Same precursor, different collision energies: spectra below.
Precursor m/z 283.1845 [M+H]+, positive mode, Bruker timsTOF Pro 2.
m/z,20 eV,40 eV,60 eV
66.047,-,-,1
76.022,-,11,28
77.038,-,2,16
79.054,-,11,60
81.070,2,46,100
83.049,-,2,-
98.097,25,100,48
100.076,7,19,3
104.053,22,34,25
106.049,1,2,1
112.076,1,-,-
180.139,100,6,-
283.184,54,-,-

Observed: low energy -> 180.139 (C11H18NO+) base peak; high energy -> 81.070 (C6H9+) base peak.
Deduce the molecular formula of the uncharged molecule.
C15H26N2OS
Proposed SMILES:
C=CCCC(=O)NCC1(N2CCSCC2)CCCC1
